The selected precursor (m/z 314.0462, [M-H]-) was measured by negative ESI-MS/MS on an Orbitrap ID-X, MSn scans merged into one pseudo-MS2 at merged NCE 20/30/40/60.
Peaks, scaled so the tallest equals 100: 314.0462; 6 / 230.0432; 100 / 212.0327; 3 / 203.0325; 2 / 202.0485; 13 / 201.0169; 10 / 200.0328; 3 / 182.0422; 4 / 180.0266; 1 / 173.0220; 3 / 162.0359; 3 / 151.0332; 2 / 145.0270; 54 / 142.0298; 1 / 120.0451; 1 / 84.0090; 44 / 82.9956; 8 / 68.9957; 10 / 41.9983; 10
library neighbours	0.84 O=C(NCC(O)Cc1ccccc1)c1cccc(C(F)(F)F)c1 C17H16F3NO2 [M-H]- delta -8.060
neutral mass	315.0541
formula	C14H12F3NO2S
smiles	O=C(NCC(O)c1cccs1)c1cccc(C(F)(F)F)c1
